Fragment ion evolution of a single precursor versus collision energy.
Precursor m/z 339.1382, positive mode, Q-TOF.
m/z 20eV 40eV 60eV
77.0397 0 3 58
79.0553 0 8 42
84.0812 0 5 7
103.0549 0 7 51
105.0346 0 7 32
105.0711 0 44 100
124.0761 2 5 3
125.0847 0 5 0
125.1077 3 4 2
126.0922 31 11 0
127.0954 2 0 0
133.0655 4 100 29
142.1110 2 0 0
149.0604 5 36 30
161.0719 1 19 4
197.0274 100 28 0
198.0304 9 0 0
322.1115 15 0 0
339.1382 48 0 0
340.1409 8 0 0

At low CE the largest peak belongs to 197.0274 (C9H9O3S+); by high CE, 105.0711 (C8H9+) is largest.
- By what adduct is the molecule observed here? [M+H]+
- Exercise: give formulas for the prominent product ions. 322.1115 C16H20NO4S+, 197.0274 C9H9O3S+, 133.0655 C9H9O+, 126.0922 C7H12NO+, 105.0711 C8H9+, 105.0346 C7H5O+, 103.0549 C8H7+, 79.0553 C6H7+
- Candidate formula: C16H22N2O4S
- Annotated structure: C1COc2ccc(S(=O)(=O)NC3CCC(=O)NC3(C)C)cc2C1
